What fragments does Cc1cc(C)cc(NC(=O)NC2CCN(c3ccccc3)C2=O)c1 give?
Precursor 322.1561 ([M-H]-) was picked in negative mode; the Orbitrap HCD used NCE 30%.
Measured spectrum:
(41.9980,18)
(120.0812,100)
(145.0763,25)
(173.1080,7)
(201.0660,73)
(322.1550,24)
